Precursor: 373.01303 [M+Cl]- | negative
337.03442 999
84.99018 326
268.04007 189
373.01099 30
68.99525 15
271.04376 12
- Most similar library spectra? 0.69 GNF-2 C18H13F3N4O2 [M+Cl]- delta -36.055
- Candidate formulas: C16H10ClF3N2O (+0.7 ppm), C9H12F2N6O2S2 (+1.5 ppm), C16H7FN4O4 (-4.4 ppm); 62 CHNOPSFCl formulas within 5 ppm
- Which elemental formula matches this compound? C16H10ClF3N2O
- Label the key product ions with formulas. 337.03442 C16H9ClF3N2O-, 84.99018 CF3O-
- Class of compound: Quinolines and derivatives / Aminoquinolines and derivatives
- Which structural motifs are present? aniline nitrogen; benzene ring; pyridine; trifluoromethyl; aryl chloride
- Identify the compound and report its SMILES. C(F)(F)(F)Oc1ccc(Nc2ccc3cccc(Cl)c3n2)cc1
- Instrument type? Orbitrap ID-X
- CE: NCE 15/20/60 merged
